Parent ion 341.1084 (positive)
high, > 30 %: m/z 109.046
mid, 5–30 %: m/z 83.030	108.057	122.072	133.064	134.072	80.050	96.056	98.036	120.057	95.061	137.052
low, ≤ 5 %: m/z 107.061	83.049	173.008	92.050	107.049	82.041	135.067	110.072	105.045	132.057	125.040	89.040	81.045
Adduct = [M+H]+
Candidate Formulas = C14H17FN4O3S (+1.7 ppm), C10H16N10S2 (+3.1 ppm), C8H17ClF4N6O2 (-7.8 ppm), C17H19F2O3P (-8.4 ppm), C11H18F6N2OS (-9.6 ppm); 90 CHNOPSFCl formulas within 10 ppm
Formula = C14H17FN4O3S
Groups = sulfonamide, benzene ring, aryl fluoride
Smiles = Cc1cccc(S(=O)(=O)NCC2CCC(c3ncn[nH]3)O2)c1F
Instrument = Bruker timsTOF Pro 2
Collision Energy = 60 eV
Ccs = 174.7
